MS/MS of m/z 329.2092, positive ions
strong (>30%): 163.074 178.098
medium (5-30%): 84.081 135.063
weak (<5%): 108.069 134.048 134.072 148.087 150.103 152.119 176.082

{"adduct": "[M+H]+", "formula": "C17H24N6O", "precursor_ion": "C17H25N6O+", "fragments": "178.098 C9H12N3O+, 152.119 C8H14N3+, 134.072 C7H8N3+, 84.081 C5H10N+", "diagnostic_ions": "84.081 = tetrahydropyridinium (piperidine type)", "groups": "urea; pyridine; piperidine; pyrazole", "name": "N-[2-(dimethylamino)-6-methylpyridin-3-yl]-4-(1H-pyrazol-1-yl)piperidine-1-carboxamide", "smiles": "Cc1ccc(NC(=O)N2CCC(n3cccn3)CC2)c(N(C)C)n1", "instrument": "Bruker timsTOF Pro 2", "collision_energy": "40 eV", "ccs": "182.2"}
